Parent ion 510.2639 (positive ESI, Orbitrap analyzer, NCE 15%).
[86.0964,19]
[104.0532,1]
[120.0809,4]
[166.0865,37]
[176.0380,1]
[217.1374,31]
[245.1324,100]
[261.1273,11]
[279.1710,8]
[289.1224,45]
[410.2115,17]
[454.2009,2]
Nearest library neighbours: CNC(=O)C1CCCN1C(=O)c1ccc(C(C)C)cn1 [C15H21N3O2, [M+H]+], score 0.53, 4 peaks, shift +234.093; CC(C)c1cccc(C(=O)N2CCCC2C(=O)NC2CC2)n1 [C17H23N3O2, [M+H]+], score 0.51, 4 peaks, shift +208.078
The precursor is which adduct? [M+H]+
What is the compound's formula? C25H39N3O6S
Any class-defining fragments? 120.0809 = phenylalanine immonium; 86.0964 = leucine/isoleucine immonium
Rings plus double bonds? 8
Compound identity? Boc-Met-Leu-Phe-OH
Assigned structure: CSCCC(NC(=O)OC(C)(C)C)C(=O)NC(CC(C)C)C(=O)NC(Cc1ccccc1)C(=O)O
